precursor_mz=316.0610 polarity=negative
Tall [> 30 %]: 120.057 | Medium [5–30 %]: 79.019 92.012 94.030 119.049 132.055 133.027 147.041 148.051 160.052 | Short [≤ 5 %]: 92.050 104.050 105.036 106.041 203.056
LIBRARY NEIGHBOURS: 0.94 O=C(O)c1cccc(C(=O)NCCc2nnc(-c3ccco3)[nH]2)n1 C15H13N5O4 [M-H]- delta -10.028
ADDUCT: [M-H]-
CANDIDATE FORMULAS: C14H12ClN5O2 (+1.0 ppm), C10H17ClFNO7 (+1.6 ppm), C13H20NO2PS2 (+3.1 ppm); 67 CHNOPSFCl formulas within 10 ppm
FORMULA: C14H12ClN5O2
FRAGMENTS: 203.056 C9H7N4O2-, 160.052 C8H6N3O-, 148.051 C7H6N3O-, 132.055 C7H6N3-, 120.057 C6H6N3-, 106.041 C5H4N3-
SMILES: O=C(NCCc1nnc(-c2ccco2)[nH]1)c1ncccc1Cl
INSTRUMENT: Bruker timsTOF Pro 2
COLLISION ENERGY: 60 eV
CCS: 175.4
